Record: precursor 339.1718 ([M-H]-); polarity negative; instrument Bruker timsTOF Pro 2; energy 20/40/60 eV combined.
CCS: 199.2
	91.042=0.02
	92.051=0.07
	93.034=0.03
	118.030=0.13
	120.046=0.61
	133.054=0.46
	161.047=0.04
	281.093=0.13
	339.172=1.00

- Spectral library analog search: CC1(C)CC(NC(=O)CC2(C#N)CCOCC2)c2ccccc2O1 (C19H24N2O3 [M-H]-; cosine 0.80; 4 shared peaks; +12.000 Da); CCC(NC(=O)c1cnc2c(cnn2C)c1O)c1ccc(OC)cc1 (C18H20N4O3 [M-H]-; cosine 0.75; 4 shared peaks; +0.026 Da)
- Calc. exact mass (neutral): 340.1787
- Possible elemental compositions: C20H24N2O3 (+1.1 ppm), C13H30ClN4O2P (-1.2 ppm), C12H29ClN6OS (-6.3 ppm); 42 CHNOPSFCl formulas within 10 ppm
- Molecular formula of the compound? C20H24N2O3
- Which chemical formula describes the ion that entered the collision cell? C20H23N2O3-
- Rings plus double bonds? 10
- Compound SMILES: COc1ccc(C(NC(=O)c2ccc(NC(C)=O)cc2)C(C)C)cc1
